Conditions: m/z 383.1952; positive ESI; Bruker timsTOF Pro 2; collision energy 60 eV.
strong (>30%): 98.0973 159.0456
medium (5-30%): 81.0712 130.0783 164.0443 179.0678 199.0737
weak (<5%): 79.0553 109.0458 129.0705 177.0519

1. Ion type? [M+H]+
2. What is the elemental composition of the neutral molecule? C20H25F3N2O2
3. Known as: (2R)-3-cyclobutyl-2-acetamido-N-[(1r,3r)-3-[4-(trifluoromethyl)phenyl]cyclobutyl]propanamide
4. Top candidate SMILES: C1CCC1CC(NC(C)=O)C(=O)NC1CC(c2ccc(C(F)(F)F)cc2)C1
